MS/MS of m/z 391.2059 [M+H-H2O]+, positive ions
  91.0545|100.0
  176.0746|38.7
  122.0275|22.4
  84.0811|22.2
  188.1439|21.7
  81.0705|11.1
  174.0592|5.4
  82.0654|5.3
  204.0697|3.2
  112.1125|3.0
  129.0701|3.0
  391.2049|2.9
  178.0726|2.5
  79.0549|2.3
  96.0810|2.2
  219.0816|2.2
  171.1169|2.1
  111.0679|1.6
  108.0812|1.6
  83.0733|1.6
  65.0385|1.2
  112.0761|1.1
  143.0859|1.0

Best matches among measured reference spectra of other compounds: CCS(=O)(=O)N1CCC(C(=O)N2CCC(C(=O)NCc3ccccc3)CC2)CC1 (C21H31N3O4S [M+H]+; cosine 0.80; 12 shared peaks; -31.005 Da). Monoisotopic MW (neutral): 408.2083. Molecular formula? C21H32N2O4S. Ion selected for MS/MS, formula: C21H31N2O3S+. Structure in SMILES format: CCS(=O)(=O)N1CCC(C(=O)N(Cc2ccccc2)CC2(O)CCCC2)CC1. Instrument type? Bruker timsTOF Pro 2. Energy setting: 40 eV. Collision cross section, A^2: 195.3.
